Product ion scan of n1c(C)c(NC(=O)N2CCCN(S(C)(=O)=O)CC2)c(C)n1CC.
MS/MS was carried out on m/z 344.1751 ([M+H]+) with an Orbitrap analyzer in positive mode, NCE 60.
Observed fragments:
- 0-5%: 121.0395 [C6H5N2O+], 110.0712 [C5H8N3+], 109.0394, 99.0913 [C5H11N2+], 96.0680 [C5H8N2+], 70.0649 [C4H8N+], 68.0492 [C4H6N+]
- 5-30%: 101.1071 [C5H13N2+], 95.0601 [C5H7N2+], 69.0444 [C3H5N2+]
- 30-100%: 166.0975 [C8H12N3O+], 138.0660 [C6H8N3O+]
